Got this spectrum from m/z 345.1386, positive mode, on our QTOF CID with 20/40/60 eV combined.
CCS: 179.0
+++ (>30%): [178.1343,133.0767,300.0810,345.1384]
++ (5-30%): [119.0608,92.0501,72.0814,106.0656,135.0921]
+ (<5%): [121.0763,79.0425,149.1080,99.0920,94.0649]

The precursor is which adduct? [M+H]+
Mass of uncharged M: 344.1307
Possible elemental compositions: C14H21FN4O3S (-1.5 ppm), C17H20N4O2S (+1.8 ppm), C14H24ClF3N2S (+3.6 ppm); 72 CHNOPSFCl formulas within 10 ppm
Candidate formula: C17H20N4O2S
Parent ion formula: C17H21N4O2S+
What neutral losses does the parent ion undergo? C2H7N (dimethylamine or ethylamine) to 300.0810
Annotated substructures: tertiary amine, nitrile, sulfonamide, benzene ring, pyridine
Can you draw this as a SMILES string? CN(C)CCN(Cc1ccccn1)S(=O)(=O)c1ccc(C#N)cc1
Chemical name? 4-cyano-N-[2-(dimethylamino)ethyl]-N-[(pyridin-2-yl)methyl]benzene-1-sulfonamide
